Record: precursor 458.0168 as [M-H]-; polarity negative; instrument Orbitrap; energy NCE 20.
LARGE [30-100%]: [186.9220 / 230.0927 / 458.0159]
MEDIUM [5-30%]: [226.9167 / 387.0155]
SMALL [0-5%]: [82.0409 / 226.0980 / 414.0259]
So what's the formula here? C20H18BrN3O3S. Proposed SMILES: O=C(CSc1ccc(Br)cc1)Nc1cn(CCc2ccccc2)nc1C(=O)O.
